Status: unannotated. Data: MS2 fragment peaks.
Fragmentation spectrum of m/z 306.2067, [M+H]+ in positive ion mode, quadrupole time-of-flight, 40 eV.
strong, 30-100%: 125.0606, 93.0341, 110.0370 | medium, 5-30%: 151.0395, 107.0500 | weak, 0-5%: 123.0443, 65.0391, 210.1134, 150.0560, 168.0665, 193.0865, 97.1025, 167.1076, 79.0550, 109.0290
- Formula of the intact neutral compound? C18H27NO3
- Proposed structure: C1CCCCCC1NC(=O)c1ccc(OCCC)c(OC)c1
